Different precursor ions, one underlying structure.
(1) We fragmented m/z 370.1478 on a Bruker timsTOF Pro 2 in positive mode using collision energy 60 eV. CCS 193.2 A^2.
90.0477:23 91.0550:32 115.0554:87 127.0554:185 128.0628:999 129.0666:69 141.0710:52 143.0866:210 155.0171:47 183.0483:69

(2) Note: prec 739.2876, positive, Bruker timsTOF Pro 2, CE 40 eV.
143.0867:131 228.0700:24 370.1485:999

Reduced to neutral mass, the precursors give 369.1405 from 370.1478 as [M+H]+, 369.1402 from 739.2876 as [2M+H]+.
So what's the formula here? C21H23NO3S. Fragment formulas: from the [M+H]+ precursor, 183.0483 C9H11O2S+, 143.0866 C11H11+, 128.0628 C10H8+, 127.0554 C10H7+, 115.0554 C9H7+. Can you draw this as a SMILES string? CCS(=O)(=O)c1cccc(CC(=O)N2CC3CCC2c2ccccc23)c1. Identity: 1-[(1S,8S)-9-azatricyclo[6.2.2.0,2,7]dodeca-2,4,6-trien-9-yl]-2-[3-(ethanesulfonyl)phenyl]ethan-1-one.
